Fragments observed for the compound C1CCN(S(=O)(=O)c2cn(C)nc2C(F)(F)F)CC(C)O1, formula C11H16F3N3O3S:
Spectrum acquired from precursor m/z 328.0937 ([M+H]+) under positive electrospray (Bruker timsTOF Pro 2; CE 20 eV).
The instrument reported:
115.100	100	C6H13NO+
284.068	85	C9H13F3N3O2S+
86.060	43	C4H8NO+
328.094	30	C11H17F3N3O3S+
212.994	21	C5H4F3N2O2S+
130.087	17
222.014	13	C6H6F2N3O2S+
242.021	10	C6H7F3N3O2S+
282.052	8	C9H11F3N3O2S+
270.051	7
71.073	6	C4H9N+
286.064	6
70.065	5	C4H8N+
178.053	5	C6H12NO3S+
114.092	5	C6H12NO+
98.097	3	C6H12N+
196.999	3	C5H4F3N2OS+
310.084	2	C11H15F3N3O2S+
163.048	2
264.129	2
CCS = 159.5
